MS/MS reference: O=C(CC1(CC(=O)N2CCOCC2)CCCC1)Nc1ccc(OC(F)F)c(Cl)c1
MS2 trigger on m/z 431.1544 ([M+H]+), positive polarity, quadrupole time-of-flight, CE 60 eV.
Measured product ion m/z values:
LARGE, 30-100%: 81.0699 [C6H9+] 88.0758 [C4H10NO+] 109.0651 [C7H9O+] 114.0553 [C5H8NO2+] 210.1494 [C12H20NO2+]
MEDIUM, 5-30%: 70.0288 [C3H4NO+] 95.0858 [C7H11+] 238.1444
Collision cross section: 205.1
